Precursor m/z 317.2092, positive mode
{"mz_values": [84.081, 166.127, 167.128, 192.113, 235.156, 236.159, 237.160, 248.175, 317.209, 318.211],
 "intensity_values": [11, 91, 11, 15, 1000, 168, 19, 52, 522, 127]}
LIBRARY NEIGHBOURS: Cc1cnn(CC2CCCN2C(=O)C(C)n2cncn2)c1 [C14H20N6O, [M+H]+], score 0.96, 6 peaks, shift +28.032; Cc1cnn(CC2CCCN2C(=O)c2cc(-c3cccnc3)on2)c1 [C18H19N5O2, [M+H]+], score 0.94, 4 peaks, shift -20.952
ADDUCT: [M+H]+
FORMULA: C16H24N6O
FRAGMENTS: 248.175 C14H22N3O+, 235.156 C12H19N4O+
RDBE: 8
SMILES: Cc1cnn(CC2CCCN2C(=O)C(C(C)C)n2cncn2)c1
INSTRUMENT: Bruker timsTOF Pro 2
COLLISION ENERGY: 20 eV
CCS: 176.4
